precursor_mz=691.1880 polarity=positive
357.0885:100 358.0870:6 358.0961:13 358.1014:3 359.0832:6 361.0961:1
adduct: [2M+Na]+
formula: C16H18N2O4S
precursor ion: C32H36N4NaO8S2+
instrument: Bruker timsTOF Pro 2
collision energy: 40 eV
ccs: 251.0
